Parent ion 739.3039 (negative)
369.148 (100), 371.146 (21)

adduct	[2M-H]-
neutral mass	370.1560
formula	C20H23ClN4O
instrument	Bruker timsTOF Pro 2
collision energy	40 eV
ccs	261.5
